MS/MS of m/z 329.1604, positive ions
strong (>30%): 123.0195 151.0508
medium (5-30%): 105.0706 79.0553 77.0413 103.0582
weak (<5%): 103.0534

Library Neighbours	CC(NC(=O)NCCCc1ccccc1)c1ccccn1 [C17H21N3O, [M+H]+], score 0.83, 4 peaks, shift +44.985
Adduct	[M+H]+
Neutral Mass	328.1535
Formula	C17H20N4O3
Fragments	151.0508 C7H7N2O2+; 123.0195 C5H3N2O2+; 105.0706 C8H9+
Smiles	C1CCn2ncc(C(=O)N(CC(N)=O)C(C)c3ccccc3)c2O1
Instrument	Bruker timsTOF Pro 2
Collision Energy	60 eV
Ccs	254.3
